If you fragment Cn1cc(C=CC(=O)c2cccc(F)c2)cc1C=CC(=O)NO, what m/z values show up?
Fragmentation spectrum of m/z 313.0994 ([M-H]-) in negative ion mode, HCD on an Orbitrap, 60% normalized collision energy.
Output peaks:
57.9930 / 100 CNO2-
95.0298 / 24 C6H4F-
41.9981 / 22 CNO-
253.0775 / 16 C15H10FN2O-
75.0236 / 15 C6H3-
117.0455 / 13 C7H5N2-
130.0530 / 12 C8H6N2-
146.0608 / 10
131.0372 / 9 C8H5NO-
157.0402 / 7 C9H5N2O-
41.0029 / 7
132.0453 / 6 C8H6NO-
